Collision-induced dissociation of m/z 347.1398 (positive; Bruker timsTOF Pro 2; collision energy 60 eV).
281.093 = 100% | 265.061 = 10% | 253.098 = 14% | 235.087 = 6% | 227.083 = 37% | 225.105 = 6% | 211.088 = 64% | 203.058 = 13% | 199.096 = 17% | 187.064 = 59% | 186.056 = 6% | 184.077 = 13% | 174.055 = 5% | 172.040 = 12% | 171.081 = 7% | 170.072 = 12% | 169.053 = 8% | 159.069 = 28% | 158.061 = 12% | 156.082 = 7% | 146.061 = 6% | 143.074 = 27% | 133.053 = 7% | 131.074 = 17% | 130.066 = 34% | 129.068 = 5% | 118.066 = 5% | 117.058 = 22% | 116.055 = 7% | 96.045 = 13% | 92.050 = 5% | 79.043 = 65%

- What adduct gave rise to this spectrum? [M+H-H2O]+
- Neutral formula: C21H20N2O4
- Determine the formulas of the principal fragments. 281.093 C16H13N2O3+, 211.088 C13H11N2O+, 79.043 C5H5N+
- Translate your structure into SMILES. c1cc(Oc2cccnc2)c(C)cc1NC(=O)C1C2C=CC(C2)C1C(=O)O
- Annotated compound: 3-{[3-methyl-4-(pyridin-3-yloxy)phenyl]carbamoyl}bicyclo[2.2.1]hept-5-ene-2-carboxylic acid
